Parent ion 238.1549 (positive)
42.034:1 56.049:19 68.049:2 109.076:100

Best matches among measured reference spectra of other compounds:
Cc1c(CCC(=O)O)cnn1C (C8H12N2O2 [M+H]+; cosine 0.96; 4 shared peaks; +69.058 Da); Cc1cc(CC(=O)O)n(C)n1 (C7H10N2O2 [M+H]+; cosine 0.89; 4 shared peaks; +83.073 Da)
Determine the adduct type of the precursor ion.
[M+H]+
State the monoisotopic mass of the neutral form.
237.1477
Elemental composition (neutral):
C12H19N3O2
Double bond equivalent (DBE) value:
5
Name:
1-[(1,5-dimethyl-1H-pyrazol-4-yl)methyl]piperidine-3-carboxylic acid
What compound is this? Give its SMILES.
N1(Cc2cnn(C)c2C)CCCC(C(=O)O)C1
Instrument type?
Orbitrap ID-X
CE:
60% (normalized)
